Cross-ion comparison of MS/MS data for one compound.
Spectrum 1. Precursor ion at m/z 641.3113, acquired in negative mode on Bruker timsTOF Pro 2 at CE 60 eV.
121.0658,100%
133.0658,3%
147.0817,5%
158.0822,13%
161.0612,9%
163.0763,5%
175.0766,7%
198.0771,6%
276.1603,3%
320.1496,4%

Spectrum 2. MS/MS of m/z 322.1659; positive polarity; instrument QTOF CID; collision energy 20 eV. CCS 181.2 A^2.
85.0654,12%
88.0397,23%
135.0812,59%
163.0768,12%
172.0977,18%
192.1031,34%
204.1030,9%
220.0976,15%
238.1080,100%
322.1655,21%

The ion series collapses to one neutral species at 321.1593 from 641.3113 as [2M-H]-; 321.1586 from 322.1659 as [M+H]+.
Question: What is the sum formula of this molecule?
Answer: C17H23NO5
Question: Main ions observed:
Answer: from the [2M-H]- precursor, 198.0771 C9H12NO4-; 175.0766 C11H11O2-; 161.0612 C10H9O2-; 158.0822 C7H12NO3-; 121.0658 C8H9O-
Question: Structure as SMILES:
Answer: Cc1ccc(OCC(=O)N(CC(=O)O)C2CCOCC2)c(C)c1
Question: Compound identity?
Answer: 2-[2-(2,4-dimethylphenoxy)-N-(oxan-4-yl)acetamido]acetic acid
